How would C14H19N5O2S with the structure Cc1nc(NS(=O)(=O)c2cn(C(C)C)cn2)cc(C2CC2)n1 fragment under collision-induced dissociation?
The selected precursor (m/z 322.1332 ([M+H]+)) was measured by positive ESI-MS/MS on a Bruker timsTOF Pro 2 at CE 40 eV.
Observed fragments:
big peaks [> 30 %]: 130.992; 148.088; 150.103; 173.039; 212.050 | mid-size peaks [5–30 %]: 80.050; 81.057; 92.050; 107.061; 108.069; 109.077; 111.092; 151.087; 189.114; 280.087; 322.134
Ion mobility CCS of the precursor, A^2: 178.3
